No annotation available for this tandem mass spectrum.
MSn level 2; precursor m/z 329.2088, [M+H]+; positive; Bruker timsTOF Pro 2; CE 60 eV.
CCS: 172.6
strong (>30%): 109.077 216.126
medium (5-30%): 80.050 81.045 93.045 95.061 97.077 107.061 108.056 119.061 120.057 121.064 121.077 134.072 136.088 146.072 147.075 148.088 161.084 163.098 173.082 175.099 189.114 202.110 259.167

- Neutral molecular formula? C17H24N6O
- SMILES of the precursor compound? Cc1cc(C)n(-c2cncc(N3CCN(C(=O)C(C)C)CC3)n2)n1
